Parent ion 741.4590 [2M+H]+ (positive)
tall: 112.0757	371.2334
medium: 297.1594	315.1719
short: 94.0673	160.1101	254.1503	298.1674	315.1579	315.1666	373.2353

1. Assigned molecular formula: C22H30N2O3
2. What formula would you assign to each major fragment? 371.2334 C22H31N2O3+, 297.1594 C18H21N2O2+, 112.0757 C6H10NO+
3. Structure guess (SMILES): CC(C)COC(=O)N1CCC(C(=O)N2CC3CCC2c2ccccc23)CC1
4. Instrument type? Bruker timsTOF Pro 2
5. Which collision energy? 20/40/60 eV combined
6. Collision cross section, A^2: 281.3
